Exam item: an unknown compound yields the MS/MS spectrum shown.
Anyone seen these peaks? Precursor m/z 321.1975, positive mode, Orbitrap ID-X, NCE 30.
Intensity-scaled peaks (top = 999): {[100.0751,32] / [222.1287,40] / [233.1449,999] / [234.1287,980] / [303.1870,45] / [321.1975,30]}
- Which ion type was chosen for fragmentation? [M+H]+
- Monoisotopic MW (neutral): 320.1900
- Molecular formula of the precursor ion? C18H26FN2O2+
- Top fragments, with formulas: 303.1870 C18H24FN2O+, 234.1287 C14H17FNO+, 233.1449 C14H18FN2+
- formula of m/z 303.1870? C18H24FN2O+
- Which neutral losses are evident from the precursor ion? H2O (water) to 303.1870
- What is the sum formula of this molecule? C18H25FN2O2
- Rings/DBs: 7
- Which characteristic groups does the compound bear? amide; lactam; benzene ring; aryl fluoride
- Deduced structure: CC(C)C(=O)NCC(Cc1cccc(F)c1)N1CCCCC1=O
